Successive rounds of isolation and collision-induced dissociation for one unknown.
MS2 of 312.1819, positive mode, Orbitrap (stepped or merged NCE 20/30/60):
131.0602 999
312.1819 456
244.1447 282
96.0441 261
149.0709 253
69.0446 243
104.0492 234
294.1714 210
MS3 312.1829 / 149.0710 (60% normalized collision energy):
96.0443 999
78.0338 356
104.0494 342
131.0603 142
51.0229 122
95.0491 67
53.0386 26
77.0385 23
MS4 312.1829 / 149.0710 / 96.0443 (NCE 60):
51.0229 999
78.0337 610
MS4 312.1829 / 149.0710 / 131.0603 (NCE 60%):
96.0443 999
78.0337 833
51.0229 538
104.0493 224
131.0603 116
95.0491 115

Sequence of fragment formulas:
C17H22N5O+, minus C9H13N3 gives C8H9N2O+, minus C3H3N gives C5H6NO+
C17H22N5O+, minus C9H13N3 gives C8H9N2O+, minus H2O gives C8H7N2+
Q: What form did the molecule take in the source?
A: [M+H]+
Q: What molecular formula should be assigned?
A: C17H21N5O
Q: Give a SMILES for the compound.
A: OC1CC(Cn2cccn2)CC1NCc1cc2ccccn2n1
